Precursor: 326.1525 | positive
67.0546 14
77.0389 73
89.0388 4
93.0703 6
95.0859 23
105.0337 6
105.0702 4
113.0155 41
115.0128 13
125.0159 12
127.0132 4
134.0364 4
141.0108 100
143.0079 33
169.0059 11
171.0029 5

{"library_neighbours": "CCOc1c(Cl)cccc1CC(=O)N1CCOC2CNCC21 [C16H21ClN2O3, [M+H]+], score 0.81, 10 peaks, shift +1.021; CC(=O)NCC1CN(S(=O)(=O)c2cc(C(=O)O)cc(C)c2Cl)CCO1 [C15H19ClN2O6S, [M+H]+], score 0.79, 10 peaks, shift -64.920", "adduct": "[M+H]+", "neutral_mass": "325.1445", "formula": "C17H24ClNO3", "smiles": "CCOc1c(Cl)cccc1CC(=O)NC1CCC(CO)CC1", "instrument": "Bruker timsTOF Pro 2", "collision_energy": "60 eV", "ccs": "179.1"}
